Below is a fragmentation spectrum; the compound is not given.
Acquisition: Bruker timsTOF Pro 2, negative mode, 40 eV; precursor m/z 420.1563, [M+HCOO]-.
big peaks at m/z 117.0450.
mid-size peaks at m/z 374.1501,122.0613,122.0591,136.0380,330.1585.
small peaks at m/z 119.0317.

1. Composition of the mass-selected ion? C23H22N3O5-
2. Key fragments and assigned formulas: 374.1501 C22H20N3O3-; 122.0613 C7H8NO-; 117.0450 C7H5N2-
3. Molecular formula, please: C22H21N3O3
4. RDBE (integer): 14
5. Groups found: carboxylic acid; amide; benzene ring; imidazole
6. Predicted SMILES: C(NC(=O)C12CC(C(=O)O)(C1)C2)c1cccc(Cn2cnc3ccccc32)c1
